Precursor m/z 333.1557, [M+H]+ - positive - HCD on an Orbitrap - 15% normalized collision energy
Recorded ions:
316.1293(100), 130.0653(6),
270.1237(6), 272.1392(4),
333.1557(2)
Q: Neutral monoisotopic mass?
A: 332.1485
Q: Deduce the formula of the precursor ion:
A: C16H21N4O4+
Q: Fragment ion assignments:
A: 316.1293 C16H18N3O4+, 270.1237 C15H16N3O2+, 130.0653 C9H8N+
Q: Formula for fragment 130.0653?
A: C9H8N+
Q: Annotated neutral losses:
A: H3N (ammonia) to 316.1293
Q: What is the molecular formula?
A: C16H20N4O4
Q: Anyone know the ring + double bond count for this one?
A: 9
Q: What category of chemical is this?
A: Carboxylic acids and derivatives / Amino acids, peptides, and analogues
Q: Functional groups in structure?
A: carboxylic acid, amide, urea, benzene ring, indole
Q: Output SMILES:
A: NC(=O)NCCCC(NC(=O)Cn1ccc2ccccc21)C(=O)O
Q: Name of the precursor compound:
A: EiM08-11096
